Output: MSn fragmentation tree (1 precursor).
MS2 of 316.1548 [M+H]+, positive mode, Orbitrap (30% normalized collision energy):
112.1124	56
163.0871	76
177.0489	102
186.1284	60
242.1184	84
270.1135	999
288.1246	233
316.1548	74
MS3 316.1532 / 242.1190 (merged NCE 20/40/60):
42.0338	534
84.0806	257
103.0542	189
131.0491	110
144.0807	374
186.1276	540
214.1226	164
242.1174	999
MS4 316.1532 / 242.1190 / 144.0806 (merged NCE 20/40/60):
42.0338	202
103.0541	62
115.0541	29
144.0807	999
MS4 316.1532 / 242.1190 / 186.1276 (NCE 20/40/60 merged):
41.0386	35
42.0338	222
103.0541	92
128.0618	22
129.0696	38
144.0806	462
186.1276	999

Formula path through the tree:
C18H22NO4+, minus C3H6O2 gives C15H16NO2+, minus C2O2 gives C13H16N+
1. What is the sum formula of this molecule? C18H21NO4
2. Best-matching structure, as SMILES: CCCn1c(C)c(C(=O)OCC)c(O)c(-c2ccccc2)c1=O
